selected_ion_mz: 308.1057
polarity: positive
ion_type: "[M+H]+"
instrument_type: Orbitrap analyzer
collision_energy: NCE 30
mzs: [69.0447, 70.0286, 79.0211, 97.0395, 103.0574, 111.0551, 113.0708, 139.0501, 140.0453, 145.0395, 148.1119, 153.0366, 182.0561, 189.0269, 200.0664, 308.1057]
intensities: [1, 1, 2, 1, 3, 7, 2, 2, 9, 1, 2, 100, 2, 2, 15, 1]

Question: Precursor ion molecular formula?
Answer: C14H18N3O3S+
Question: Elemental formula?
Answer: C14H17N3O3S
Question: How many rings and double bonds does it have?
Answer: 8
Question: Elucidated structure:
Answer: CCc1sc(C(=O)N2CCN3C(=O)NC(=O)C3C2)cc1C
